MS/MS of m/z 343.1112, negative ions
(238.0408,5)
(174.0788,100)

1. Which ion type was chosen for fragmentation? [M-H]-
2. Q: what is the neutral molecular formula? C18H20N2O3S
3. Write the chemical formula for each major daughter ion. 238.0408 C10H10N2O3S-
4. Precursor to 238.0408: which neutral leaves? C8H9
5. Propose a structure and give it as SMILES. Cc1cccc(CS(=O)(=O)Nc2ccc3c(c2)CCC(=O)N3C)c1
6. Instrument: Orbitrap ID-X
7. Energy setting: 45% (normalized)
